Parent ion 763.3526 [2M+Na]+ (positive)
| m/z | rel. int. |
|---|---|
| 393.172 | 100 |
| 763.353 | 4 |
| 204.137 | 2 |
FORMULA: C17H24F2N4O3
INSTRUMENT: Bruker timsTOF Pro 2
COLLISION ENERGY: stepped 20/40/60 eV
CCS: 264.2
